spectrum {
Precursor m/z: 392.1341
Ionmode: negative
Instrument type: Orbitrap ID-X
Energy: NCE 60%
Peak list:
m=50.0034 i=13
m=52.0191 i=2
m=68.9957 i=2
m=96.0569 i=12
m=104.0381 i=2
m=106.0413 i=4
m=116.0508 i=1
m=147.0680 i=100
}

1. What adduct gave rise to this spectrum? [M-H]-
2. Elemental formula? C18H18F3N5O2
3. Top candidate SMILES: Cc1cc2nccc(NC(=O)NCc3ccc(COCC(F)(F)F)cc3)n2n1
